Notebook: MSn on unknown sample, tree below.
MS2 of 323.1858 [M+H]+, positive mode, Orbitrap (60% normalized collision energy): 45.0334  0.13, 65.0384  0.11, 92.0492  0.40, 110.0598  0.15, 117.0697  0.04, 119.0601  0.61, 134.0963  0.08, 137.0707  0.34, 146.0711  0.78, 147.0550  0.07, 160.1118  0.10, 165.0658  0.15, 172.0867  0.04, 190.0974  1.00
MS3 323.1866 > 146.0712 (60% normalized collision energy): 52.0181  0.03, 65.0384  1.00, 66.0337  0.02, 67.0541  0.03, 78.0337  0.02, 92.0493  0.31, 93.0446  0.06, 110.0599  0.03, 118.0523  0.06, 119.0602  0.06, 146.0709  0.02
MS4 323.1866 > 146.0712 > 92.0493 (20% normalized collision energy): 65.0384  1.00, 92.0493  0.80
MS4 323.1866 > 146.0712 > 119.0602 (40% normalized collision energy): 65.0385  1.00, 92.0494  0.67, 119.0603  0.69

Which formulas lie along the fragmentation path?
C19H23N4O+ -(C11H15NO)-> C8H8N3+ -(C2H2N2)-> C6H6N+
C19H23N4O+ -(C11H15NO)-> C8H8N3+ -(CHN)-> C7H7N2+
FORMULA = C19H22N4O
SMILES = O=C(NCCN1CCc2ccccc2C1)c1cc(C2CC2)ncn1
